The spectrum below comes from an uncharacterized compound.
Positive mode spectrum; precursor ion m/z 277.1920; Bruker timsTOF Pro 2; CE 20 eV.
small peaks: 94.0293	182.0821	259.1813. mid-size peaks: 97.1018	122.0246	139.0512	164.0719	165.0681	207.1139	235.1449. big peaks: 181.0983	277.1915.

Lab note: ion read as [M+H]+, so M = 277.1920 - 1.0073 = 276.1847 Da.
Searched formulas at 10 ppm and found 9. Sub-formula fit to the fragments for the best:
C9H24N8S +0.9 ppm, 66%
C16H24N2O2 +3.4 ppm, 93%
C11H25ClN6 +6.5 ppm, 65%
Note: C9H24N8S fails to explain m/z 122.0246, but C16H24N2O2 accounts for it as C6H4NO2+.
Fragment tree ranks C16H24N2O2 first (+3.4 ppm, RDBE 6).
The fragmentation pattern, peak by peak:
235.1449 C13H19N2O2+, loss of propene (C3H6)
207.1139 C11H15N2O2+, loss of C5H10
181.0983 C9H13N2O2+, loss of C7H12
164.0719 C9H10NO2+, loss of C7H15N
122.0246 C6H4NO2+, loss of C10H21N
97.1018 C7H13+, loss of C9H12N2O2
Q: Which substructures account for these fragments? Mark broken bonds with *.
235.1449 *Oc1ccc(C(=O)N2C(C)CCC2(C)C)nc1
207.1139 *C(C)N(*)C(=O)c1ccc(OC(C)C)cn1
181.0983 *N(*)C(=O)c1ccc(OC(C)C)cn1
164.0719 *C(=O)c1ccc(OC(C)C)cn1
The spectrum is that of 5-(propan-2-yloxy)-2-(2,2,5-trimethylpyrrolidine-1-carbonyl)pyridine, C16H24N2O2, SMILES CC(C)Oc1ccc(C(=O)N2C(C)CCC2(C)C)nc1.
